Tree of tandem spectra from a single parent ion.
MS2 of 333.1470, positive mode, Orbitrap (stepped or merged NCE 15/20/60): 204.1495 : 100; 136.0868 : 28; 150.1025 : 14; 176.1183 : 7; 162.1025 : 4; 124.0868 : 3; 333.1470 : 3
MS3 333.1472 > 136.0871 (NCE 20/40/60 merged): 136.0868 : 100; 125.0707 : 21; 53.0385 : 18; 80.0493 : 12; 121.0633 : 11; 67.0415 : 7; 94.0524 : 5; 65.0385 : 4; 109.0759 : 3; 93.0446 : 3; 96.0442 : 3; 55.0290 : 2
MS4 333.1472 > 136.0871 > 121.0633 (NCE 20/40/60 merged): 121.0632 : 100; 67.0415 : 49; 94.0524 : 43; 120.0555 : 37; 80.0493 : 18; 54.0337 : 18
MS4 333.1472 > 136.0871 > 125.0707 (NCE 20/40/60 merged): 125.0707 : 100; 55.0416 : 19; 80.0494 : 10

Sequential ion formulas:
C17H22ClN4O+ -(C10H12ClNO)-> C7H10N3+ -(CH3)-> C6H7N3+
Ionized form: [M+H]+
Deduce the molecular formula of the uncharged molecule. C17H21ClN4O
Propose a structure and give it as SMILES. CCc1cnc(N2CCC(COc3ccncc3Cl)CC2)nc1
Compound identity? 2-(4-{[(3-chloropyridin-4-yl)oxy]methyl}piperidin-1-yl)-5-ethylpyrimidine
